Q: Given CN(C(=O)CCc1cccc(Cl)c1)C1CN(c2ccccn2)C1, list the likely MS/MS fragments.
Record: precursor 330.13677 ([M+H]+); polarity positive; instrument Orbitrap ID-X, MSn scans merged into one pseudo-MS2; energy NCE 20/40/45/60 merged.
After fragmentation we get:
**S, above 30% of base peak** 133.07578 [C8H9N2+]; 330.13631 [C18H21ClN3O+]
**M, 5-30%** 51.02289 [C4H3+]; 78.03371 [C5H4N+]; 96.04424 [C5H6NO+]; 132.06803 [C8H8N2+]; 151.08640; 164.11804 [C9H14N3+]
